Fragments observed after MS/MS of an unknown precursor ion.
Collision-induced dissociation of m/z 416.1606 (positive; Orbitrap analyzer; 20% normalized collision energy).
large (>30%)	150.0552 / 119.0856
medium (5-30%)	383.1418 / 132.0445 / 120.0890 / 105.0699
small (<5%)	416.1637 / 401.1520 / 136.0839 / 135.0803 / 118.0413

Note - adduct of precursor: [M+H]+
State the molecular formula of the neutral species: C24H21N3O4
Best-matching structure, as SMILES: O=C(NO)c1ccc(Cn2c(=O)n(CCc3ccccc3)c(=O)c3ccccc32)cc1
